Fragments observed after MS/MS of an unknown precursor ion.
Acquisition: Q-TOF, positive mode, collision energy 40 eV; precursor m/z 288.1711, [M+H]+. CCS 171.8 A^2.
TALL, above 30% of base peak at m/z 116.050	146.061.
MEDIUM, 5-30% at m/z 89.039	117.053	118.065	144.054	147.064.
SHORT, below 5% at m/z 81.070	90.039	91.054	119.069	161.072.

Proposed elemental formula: C16H21N3O2. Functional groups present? amide; methoxy; secondary amine; nitrile; benzene ring. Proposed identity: 2-{[(5-cyano-2-methoxyphenyl)methyl]amino}cyclohexane-1-carboxamide. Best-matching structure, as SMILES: c1c(C#N)ccc(OC)c1CNC1CCCCC1C(N)=O.
